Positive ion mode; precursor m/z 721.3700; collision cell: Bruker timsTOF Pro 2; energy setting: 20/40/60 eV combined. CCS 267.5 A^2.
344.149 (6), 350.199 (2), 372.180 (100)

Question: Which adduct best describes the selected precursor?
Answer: [2M+Na]+
Question: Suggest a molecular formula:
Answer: C20H23N5O
Question: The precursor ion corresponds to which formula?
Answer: C40H46N10NaO2+
Question: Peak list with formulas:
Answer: 372.180 C20H23N5NaO+; 344.149 C18H19N5NaO+
Question: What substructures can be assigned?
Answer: amide; benzene ring; pyrimidine
Question: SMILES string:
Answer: Cc1cc(C)n2nc(CC(=O)NCC3(c4ccccc4)CCC3)nc2n1
Question: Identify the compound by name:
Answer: 2-{5,7-dimethyl-[1,2,4]triazolo[1,5-a]pyrimidin-2-yl}-N-[(1-phenylcyclobutyl)methyl]acetamide
